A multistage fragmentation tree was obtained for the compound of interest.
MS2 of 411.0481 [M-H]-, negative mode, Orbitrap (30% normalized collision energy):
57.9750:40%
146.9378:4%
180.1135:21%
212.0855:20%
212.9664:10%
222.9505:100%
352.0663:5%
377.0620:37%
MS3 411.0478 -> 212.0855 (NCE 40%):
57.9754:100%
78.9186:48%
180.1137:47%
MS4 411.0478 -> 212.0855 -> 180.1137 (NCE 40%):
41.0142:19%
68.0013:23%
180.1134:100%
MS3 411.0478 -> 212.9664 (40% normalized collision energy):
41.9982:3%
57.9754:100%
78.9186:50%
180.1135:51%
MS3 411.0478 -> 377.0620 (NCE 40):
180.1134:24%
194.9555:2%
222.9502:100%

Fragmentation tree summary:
C16H20BrN4O2S- -(C7H6BrNO)-> C9H14N3OS- -(S)-> C9H14N3O-
C16H20BrN4O2S- -(H2S)-> C16H18BrN4O2-
MolecularFormula:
C16H21BrN4O2S
Enter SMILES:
C(=S)(NNC(=O)CCN1CCCCC1)NC(=O)c1ccc(Br)cc1
